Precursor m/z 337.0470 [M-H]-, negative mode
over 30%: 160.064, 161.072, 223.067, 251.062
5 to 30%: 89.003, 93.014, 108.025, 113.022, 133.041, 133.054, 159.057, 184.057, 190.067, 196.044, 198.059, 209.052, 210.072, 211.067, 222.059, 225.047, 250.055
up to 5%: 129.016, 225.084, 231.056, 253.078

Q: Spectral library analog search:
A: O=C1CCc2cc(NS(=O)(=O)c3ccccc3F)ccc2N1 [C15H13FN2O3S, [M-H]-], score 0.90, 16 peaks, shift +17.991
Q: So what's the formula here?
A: C15H12F2N2O3S
Q: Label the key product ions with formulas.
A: 161.072 C9H9N2O-; 160.064 C9H8N2O-; 133.041 C7H5N2O-; 113.022 C6H3F2-; 93.014 C6H2F-
Q: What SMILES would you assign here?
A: O=C1CCc2cc(NS(=O)(=O)c3ccc(F)cc3F)ccc2N1
Q: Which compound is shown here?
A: 2,4-difluoro-N-(2-oxo-1,2,3,4-tetrahydroquinolin-6-yl)benzene-1-sulfonamide
Q: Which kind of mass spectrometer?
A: Bruker timsTOF Pro 2
Q: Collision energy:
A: 60 eV
Q: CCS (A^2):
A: 173.3
